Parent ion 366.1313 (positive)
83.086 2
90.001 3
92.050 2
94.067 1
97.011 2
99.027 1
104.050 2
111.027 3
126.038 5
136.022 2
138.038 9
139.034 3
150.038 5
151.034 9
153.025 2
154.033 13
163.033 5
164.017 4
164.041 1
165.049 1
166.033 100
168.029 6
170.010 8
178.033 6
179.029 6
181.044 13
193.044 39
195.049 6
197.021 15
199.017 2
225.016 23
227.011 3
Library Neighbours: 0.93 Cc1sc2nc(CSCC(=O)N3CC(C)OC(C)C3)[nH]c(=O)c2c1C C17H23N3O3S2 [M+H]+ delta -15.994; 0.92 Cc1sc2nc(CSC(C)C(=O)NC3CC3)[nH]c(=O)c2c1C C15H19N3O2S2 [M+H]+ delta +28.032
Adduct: [M+H]+
Neutral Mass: 365.1232
Candidate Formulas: C17H23N3O2S2 (+2.3 ppm), C14H22ClF2N5S (-3.4 ppm), C17H18ClF2N5 (+5.9 ppm), C11H20ClN7O5 (+7.1 ppm); 96 CHNOPSFCl formulas within 10 ppm
Formula: C17H23N3O2S2
Smiles: Cc1sc2nc(CSCC(=O)NC3CCCCC3)[nH]c(=O)c2c1C
Instrument: Bruker timsTOF Pro 2
Collision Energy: 60 eV
Ccs: 190.6
